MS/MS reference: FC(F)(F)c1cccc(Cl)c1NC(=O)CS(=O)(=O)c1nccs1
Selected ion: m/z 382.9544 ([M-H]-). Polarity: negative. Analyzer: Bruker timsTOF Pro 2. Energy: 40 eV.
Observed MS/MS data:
STRONG [> 30 %]:
83.991 [C3H2NS-], 98.007, 161.969 [C4H4NO2S2-]
MEDIUM [5–30 %]:
187.949 [C5H2NO3S2-], 218.995, 276.981
WEAK [≤ 5 %]:
96.999, 115.981
Ion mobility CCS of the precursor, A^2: 168.4
